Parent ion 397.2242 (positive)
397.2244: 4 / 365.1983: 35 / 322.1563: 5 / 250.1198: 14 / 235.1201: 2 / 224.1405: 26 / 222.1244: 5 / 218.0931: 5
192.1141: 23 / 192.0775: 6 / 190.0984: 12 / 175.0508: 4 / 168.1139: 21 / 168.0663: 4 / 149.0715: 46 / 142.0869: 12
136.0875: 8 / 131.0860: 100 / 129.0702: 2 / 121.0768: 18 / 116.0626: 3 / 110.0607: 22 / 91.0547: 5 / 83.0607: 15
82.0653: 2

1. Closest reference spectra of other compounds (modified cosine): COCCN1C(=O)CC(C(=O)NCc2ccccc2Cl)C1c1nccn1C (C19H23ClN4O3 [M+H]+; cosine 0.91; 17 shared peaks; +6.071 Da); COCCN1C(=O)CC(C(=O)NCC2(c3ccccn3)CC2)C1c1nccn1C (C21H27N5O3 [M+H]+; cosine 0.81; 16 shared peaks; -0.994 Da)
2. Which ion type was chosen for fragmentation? [M+H]+
3. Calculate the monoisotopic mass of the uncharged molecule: 396.2161
4. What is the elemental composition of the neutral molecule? C22H28N4O3
5. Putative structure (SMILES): COCCN1C(=O)CC(C(=O)NCc2ccc3c(c2)CCC3)C1c1nccn1C
6. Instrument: Bruker timsTOF Pro 2
7. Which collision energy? 40 eV
8. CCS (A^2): 201.7
